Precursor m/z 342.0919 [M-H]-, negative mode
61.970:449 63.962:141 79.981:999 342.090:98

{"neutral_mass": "343.0991", "candidate_formulas": "C17H17N3O3S (+0.3 ppm), C18H10FN7 (+2.9 ppm), C22H14FNO2 (-4.9 ppm); 39 CHNOPSFCl formulas within 5 ppm", "formula": "C17H17N3O3S", "smiles": "COc1ccc2c(-c3ccc(CNS(N)(=O)=O)cc3)ccnc2c1", "name": "Enpp-1-IN-1", "instrument": "Orbitrap ID-X", "collision_energy": "merged NCE 15/20/60"}
